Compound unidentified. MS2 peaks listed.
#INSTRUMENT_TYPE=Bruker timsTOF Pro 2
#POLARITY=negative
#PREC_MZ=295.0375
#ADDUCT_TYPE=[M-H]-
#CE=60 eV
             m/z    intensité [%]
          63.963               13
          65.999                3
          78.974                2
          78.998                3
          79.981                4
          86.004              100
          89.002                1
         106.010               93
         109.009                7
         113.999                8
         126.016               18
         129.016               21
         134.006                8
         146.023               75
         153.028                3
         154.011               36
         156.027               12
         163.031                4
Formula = C10H11F3N2O3S
Smiles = CCS(=O)(=O)NCC(=O)Nc1ccc(F)c(F)c1F
Name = 2-ethanesulfonamido-N-(2,3,4-trifluorophenyl)acetamide
